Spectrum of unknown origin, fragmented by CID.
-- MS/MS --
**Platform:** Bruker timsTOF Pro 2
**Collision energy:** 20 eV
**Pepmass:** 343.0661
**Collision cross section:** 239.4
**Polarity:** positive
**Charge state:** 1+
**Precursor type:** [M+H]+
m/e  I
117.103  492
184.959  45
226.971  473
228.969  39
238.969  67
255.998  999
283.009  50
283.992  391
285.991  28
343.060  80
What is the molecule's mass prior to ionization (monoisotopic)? 342.0579
State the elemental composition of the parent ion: C14H20BrN2O3+
Propose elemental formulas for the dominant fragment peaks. 283.992 C11H11BrNO3+; 255.998 C10H11BrNO2+; 238.969 C10H8BrO2+; 226.971 C9H8BrO2+; 117.103 C5H13N2O+
What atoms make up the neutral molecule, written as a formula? C14H19BrN2O3
Anyone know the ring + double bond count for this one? 6
Inferred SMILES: CC(C)NC(=O)CNC(=O)CCOc1cccc(Br)c1
